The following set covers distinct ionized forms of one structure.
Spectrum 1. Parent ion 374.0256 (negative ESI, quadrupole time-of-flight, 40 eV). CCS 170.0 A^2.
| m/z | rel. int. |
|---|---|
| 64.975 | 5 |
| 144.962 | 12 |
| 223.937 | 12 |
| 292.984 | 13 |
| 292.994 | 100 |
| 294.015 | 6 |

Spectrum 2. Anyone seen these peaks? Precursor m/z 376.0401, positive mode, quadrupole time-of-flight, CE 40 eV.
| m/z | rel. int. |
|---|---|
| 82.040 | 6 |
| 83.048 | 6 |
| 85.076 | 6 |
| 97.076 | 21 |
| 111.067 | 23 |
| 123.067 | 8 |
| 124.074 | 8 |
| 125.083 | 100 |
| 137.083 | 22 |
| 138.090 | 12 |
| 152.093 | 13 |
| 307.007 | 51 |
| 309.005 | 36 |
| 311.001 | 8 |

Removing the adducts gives 375.0329 from 374.0256 as [M-H]-; 375.0328 from 376.0401 as [M+H]+.
formula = C13H15Cl2N5O2S
fragments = from the [M-H]- precursor, 292.994 C10H11Cl2N2O2S-; 223.937 C6H4Cl2NO2S-; 144.962 C6H3Cl2-
smiles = O=S(=O)(c1cc(Cl)ccc1Cl)N1CCN(Cc2nc[nH]n2)CC1
